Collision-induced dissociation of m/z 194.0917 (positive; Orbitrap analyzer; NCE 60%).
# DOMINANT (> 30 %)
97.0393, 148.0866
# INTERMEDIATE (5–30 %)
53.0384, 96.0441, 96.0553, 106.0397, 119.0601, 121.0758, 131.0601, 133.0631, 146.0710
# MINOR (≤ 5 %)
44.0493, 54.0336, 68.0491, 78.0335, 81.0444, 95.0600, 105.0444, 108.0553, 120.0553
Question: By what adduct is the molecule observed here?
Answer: [M+H]+
Question: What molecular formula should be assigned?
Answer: C9H11N3O2
Question: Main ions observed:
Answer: 148.0866 C8H10N3+; 146.0710 C8H8N3+; 133.0631 C7H7N3+; 106.0397 C5H4N3+; 96.0441 C5H6NO+
Question: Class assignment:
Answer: Organic acids and derivatives / Carboxylic acids and derivatives
Question: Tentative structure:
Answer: O=C(O)C1CCCN1c1ncccn1
Question: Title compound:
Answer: 1-(pyrimidin-2-yl)pyrrolidine-2-carboxylic acid
